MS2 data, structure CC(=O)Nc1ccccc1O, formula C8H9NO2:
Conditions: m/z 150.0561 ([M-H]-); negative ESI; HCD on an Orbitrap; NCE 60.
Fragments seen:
30-100%: 107.037 [C6H5NO-], 108.045 [C6H6NO-]. 0-5%: 91.019 [C6H3O-].
